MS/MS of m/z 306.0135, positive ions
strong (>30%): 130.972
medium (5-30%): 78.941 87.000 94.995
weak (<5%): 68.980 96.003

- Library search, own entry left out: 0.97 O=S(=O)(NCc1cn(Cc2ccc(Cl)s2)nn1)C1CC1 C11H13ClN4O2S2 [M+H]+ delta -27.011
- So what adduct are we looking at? [M+H]+
- State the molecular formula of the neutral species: C10H12ClN3O2S2
- Formula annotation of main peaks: 130.972 C5H4ClS+; 94.995 C5H3S+
- What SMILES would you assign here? CN(C)S(=O)(=O)c1cnn(Cc2ccc(Cl)s2)c1
- MS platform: Bruker timsTOF Pro 2
- Which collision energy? 60 eV
- CCS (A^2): 166.3
